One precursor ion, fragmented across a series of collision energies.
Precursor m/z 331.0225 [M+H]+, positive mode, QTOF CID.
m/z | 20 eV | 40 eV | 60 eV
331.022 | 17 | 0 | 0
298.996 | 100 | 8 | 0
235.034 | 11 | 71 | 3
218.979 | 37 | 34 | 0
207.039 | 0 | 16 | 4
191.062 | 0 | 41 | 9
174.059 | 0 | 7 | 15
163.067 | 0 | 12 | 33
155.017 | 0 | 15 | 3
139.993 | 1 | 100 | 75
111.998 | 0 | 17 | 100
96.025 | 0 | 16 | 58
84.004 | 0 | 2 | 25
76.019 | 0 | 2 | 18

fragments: 298.996 C11H8FN2O3S2+; 218.979 C7H7O4S2+; 96.025 C5H3FN+
formula: C12H11FN2O4S2
smiles: COC(=O)c1scc(C)c1S(=O)(=O)Nc1ncccc1F
